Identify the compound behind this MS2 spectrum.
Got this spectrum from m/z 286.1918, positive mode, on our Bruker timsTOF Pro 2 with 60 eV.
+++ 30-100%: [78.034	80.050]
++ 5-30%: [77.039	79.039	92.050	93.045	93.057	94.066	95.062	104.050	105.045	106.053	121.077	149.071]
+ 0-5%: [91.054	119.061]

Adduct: [M+H]+
Formula: C17H23N3O
Smiles: CN(C)c1ncccc1C(=O)N1CC2(CCC2)C1C1CC1
Name: 3-{1-cyclopropyl-2-azaspiro[3.3]heptane-2-carbonyl}-N,N-dimethylpyridin-2-amine
